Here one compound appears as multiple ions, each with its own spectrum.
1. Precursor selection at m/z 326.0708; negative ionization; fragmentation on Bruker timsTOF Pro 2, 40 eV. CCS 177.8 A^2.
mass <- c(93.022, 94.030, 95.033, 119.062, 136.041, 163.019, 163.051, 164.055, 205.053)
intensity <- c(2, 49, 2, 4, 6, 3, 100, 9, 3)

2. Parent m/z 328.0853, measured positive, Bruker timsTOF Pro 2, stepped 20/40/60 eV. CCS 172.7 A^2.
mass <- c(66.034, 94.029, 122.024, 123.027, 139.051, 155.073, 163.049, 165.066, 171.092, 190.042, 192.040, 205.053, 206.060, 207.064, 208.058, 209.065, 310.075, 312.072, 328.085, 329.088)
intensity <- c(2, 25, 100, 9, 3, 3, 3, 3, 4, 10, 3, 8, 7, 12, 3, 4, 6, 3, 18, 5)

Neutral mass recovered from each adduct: 327.0781 from 326.0708 as [M-H]-, 327.0780 from 328.0853 as [M+H]+.
FORMULA	C17H14ClN3O2
FRAGMENTS	from the [M-H]- precursor, 163.051 C8H7N2O2-, 136.041 C7H6NO2-, 119.062 C7H7N2-, 94.030 C5H4NO-
SMILES	O=C(c1cccnc1O)N1CCn2c(cc3ccc(Cl)cc32)C1
